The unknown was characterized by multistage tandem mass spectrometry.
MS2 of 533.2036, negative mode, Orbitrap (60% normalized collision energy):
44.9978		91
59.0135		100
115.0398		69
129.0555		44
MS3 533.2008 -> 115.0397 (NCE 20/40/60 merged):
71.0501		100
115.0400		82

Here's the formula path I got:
C27H33O11- -(C22H26O8)-> C5H7O3-
ADDUCT	[M+HCOO]-
FORMULA	C26H32O9
CLASS	Lipids and lipid-like molecules > Prenol lipids > Triterpenoids
SMILES	CC1(C)OC(=O)CC(O)C2(C)C1CC(=O)C1(C)C2C(O)CC2(C)C(c3ccoc3)OC(=O)C3OC321
